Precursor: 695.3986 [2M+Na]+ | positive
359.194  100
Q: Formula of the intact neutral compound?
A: C18H28N2O4
Q: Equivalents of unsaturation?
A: 6
Q: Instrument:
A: Bruker timsTOF Pro 2
Q: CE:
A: stepped 20/40/60 eV
Q: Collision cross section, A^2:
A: 258.7
